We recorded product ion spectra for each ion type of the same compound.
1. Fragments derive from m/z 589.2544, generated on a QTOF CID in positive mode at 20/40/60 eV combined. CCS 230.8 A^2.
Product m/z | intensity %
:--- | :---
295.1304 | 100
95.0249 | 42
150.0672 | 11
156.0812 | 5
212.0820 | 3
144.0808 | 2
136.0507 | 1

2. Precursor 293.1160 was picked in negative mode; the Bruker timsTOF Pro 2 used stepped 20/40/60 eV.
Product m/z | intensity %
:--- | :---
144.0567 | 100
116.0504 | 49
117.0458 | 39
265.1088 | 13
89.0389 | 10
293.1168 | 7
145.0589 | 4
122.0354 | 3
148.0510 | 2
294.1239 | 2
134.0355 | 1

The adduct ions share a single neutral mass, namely 294.1236 from 589.2544 as [2M+H]+, 294.1233 from 293.1160 as [M-H]-.
Top-ranked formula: C15H14N6O
Fragment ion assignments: from the [M-H]- precursor, 144.0567 C8H6N3-
Canonical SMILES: O=C(c1cc[nH]n1)N1CC(n2cc(-c3ccccc3)nn2)C1
Name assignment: 4-phenyl-1-[1-(1H-pyrazole-3-carbonyl)azetidin-3-yl]-1H-1,2,3-triazole
